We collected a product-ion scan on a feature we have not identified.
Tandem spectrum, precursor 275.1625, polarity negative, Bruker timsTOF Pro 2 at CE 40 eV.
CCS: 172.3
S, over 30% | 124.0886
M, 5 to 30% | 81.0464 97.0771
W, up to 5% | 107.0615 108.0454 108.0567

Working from [M-H]-: M = 275.1625 + 1.0073 = 276.1698 Da.
Exam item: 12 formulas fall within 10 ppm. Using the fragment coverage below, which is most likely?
C13H20N6O -0.3 ppm, 100%
C10H21FN6O2 -4.4 ppm, 100%
C12H24N2O5 +4.5 ppm, 94%
C11H25N4O2P -6.3 ppm, 100%
C13H25FN2OS +9.5 ppm, 100%
Coverage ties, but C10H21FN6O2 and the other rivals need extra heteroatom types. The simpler C13H20N6O is right (-0.3 ppm; RDBE 7).
So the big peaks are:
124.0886 C6H10N3-, loss of C7H9N3O
108.0567 C5H6N3-, loss of C8H13N3O
107.0615 C6H7N2-, loss of C7H12N4O
97.0771 C5H9N2-, loss of C8H10N4O
81.0464 C4H5N2-, loss of C9H14N4O
Rough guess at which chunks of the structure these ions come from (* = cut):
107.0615 *CCCc1ncc[nH]1
97.0771 *CCc1ncc[nH]1
81.0464 *Cc1ncc[nH]1
Hence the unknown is CC(C)(C)n1cnc(C(=O)NCCCc2ncc[nH]2)n1, corresponding to C13H20N6O.
